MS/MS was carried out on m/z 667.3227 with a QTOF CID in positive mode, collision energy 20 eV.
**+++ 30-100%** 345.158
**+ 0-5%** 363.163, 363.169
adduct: [2M+Na]+
neutral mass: 322.1681
formula: C20H22N2O2
fragments: 345.158 C20H22N2NaO2+
